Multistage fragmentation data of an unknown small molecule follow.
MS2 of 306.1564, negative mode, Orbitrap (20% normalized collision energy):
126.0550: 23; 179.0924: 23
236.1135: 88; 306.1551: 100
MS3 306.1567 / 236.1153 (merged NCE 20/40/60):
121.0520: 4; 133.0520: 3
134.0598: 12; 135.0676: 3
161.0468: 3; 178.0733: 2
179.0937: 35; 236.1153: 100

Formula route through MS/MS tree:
C14H20N5O3-, minus C4H6O gives C10H14N5O2-
Adduct: [M-H]-. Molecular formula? C14H21N5O3. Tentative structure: C(=O)(CNC(=O)CCC)Nc1cnc(N2CCOCC2)nc1.
